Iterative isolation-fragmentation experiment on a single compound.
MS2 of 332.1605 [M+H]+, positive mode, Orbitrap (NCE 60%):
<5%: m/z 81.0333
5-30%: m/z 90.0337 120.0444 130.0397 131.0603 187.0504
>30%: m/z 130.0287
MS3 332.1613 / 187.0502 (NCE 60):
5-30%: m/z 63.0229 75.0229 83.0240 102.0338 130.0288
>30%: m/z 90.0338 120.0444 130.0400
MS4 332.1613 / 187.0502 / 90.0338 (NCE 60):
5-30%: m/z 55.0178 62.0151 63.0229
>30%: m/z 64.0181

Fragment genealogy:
C17H22N3O4+, minus C7H15NO2 gives C10H7N2O2+, minus C4H3NO2 gives C6H4N+
Q: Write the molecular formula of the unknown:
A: C17H21N3O4
Q: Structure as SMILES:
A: C1CC(O)(COC)CCN1C(=O)c1ccccc1-c1nc(C)no1
